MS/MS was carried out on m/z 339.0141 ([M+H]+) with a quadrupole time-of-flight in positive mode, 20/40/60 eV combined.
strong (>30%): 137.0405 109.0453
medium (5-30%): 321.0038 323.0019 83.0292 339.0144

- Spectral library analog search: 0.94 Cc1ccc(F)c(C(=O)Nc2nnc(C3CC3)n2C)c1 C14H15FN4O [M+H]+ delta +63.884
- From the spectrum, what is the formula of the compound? C14H12BrFN2O2
- Identify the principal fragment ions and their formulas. 321.0038 C14H11BrFN2O+, 137.0405 C8H6FO+, 109.0453 C7H6F+
- Translate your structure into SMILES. Cc1cc(F)ccc1C(=O)Nc1cn(C)cc(Br)c1=O
